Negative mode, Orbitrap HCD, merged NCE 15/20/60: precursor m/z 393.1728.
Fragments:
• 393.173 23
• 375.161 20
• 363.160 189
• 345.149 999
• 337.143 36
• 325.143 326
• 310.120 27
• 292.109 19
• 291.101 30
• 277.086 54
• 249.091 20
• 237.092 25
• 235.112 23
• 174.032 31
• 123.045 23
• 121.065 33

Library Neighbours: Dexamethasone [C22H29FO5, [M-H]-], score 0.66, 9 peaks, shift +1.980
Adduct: [M-H]-
Candidate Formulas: C22H31FOS2 (+0.1 ppm), C18H28F2O7 (-0.6 ppm), C16H31ClN4O3S (-1.2 ppm), C21H27FO6 (+2.3 ppm), C17H26F4N4S (-3.4 ppm); 46 CHNOPSFCl formulas within 5 ppm
Formula: C21H27FO6
Fragments: 363.160 C20H24FO5-, 345.149 C20H22FO4-, 337.143 C21H21O4-, 325.143 C20H21O4-, 121.065 C8H9O-
Neutral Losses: CH2O (formaldehyde) to 363.160
Smiles: CC12C=CC(=O)C=C1CCC1C3CC(O)C(O)(C(=O)CO)C3(C)CC(O)C12F
Name: triamcinolone
